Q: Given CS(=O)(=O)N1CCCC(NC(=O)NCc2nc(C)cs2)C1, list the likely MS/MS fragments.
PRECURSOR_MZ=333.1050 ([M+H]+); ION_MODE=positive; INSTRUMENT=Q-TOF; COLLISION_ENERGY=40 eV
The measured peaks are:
84.0814: 53 / 108.0120: 24 / 112.0223: 1000 / 129.0489: 97 / 155.0283: 90 / 162.0594: 245 /
179.0858: 20
Collision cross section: 167.8
